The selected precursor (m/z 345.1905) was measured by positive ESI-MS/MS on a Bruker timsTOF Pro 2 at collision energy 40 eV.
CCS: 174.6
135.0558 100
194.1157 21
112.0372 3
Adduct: [M+H]+
Neutral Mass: 344.1824
Candidate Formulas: C12H25N8O2P (-1.7 ppm), C16H23F3N4O (+2.4 ppm), C10H28N6O5S (-2.8 ppm), C14H20N10O (+3.1 ppm), C13H27F3N4OS (-7.4 ppm); 43 CHNOPSFCl formulas within 10 ppm
Formula: C16H23F3N4O
Smiles: O=C(NCCC1CCN(CC(F)(F)F)CC1)c1n[nH]c2c1CCC2
Name: N-{2-[1-(2,2,2-trifluoroethyl)piperidin-4-yl]ethyl}-1H,4H,5H,6H-cyclopenta[c]pyrazole-3-carboxamide
